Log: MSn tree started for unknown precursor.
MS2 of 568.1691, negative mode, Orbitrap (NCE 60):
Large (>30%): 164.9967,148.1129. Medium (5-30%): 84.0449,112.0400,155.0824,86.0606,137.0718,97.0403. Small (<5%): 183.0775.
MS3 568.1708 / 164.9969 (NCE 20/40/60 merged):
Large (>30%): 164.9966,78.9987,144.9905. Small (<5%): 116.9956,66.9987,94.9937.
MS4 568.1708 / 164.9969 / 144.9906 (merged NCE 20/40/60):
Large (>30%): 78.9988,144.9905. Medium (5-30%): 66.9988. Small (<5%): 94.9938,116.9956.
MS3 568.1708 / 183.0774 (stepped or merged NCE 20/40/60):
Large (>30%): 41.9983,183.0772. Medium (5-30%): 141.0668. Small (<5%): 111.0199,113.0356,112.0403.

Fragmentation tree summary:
C26H26F4N3O7-, minus C20H25N3O6 gives C6HF4O-
C26H26F4N3O7-, minus C18H15F4NO4 gives C8H11N2O3-
Anyone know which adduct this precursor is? [M-H]-
Which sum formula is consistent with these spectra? C26H27F4N3O7
Molecule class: Peptidomimetics / Hybrid peptides
Compound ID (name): Emricasan
In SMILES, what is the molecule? CC(NC(=O)C(=O)Nc1ccccc1C(C)(C)C)C(=O)NC(CC(=O)O)C(=O)COc1c(F)c(F)cc(F)c1F
